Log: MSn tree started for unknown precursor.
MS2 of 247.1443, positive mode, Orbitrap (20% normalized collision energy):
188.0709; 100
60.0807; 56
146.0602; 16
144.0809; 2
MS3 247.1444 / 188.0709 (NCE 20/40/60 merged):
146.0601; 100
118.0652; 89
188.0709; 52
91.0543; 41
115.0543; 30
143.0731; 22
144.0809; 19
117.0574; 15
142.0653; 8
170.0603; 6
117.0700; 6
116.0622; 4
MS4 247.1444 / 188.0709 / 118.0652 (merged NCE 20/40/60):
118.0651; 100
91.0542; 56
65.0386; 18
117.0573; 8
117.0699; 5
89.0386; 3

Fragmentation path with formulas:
C14H19N2O2+, minus C3H9N gives C11H10NO2+, minus C3H2O2 gives C8H8N+
1. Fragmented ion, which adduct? [M]+
2. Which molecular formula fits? C14H19N2O2+
3. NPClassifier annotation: Alkaloids / Tryptophan alkaloids / Simple indole alkaloids
4. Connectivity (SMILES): C[N+](C)(C)C(Cc1c[nH]c2ccccc12)C(=O)O
5. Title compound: Hypaphorine
